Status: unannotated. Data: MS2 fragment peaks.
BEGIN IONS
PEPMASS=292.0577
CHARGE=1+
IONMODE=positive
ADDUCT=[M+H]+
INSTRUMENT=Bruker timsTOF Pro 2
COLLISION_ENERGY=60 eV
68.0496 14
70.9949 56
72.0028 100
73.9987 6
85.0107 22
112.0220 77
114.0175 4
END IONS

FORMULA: C13H13N3OS2
GROUPS: thiophene; thiazole; pyrimidine
SMILES: CCc1cc2c(=O)n(Cc3nc(C)cs3)cnc2s1
